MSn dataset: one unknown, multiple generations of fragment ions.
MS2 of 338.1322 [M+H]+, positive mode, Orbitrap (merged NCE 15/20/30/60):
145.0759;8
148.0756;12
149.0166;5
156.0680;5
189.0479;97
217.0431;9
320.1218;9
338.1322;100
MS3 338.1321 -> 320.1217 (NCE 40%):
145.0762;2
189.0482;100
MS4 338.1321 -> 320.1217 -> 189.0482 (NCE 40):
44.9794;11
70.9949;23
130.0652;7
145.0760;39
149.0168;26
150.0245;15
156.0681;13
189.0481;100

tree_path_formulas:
C19H20N3OS+ -(H2O)-> C19H18N3S+ -(C9H9N)-> C10H9N2S+
1. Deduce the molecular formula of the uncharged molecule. C19H19N3OS
2. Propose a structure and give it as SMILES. Cc1cccc(NC(=O)Cc2csc(Nc3ccccc3)n2)c1C
